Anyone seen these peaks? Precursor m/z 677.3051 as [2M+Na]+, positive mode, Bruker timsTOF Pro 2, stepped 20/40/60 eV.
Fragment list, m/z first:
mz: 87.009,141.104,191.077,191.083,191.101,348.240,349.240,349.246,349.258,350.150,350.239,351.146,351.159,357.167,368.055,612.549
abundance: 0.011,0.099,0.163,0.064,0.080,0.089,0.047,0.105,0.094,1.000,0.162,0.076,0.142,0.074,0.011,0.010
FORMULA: C18H21N3O3
SMILES: CC(C)(C)n1cc(C(=O)N2Cc3ccccc3CC2C(=O)O)cn1
NAME: 2-(1-tert-butyl-1H-pyrazole-4-carbonyl)-1,2,3,4-tetrahydroisoquinoline-3-carboxylic acid
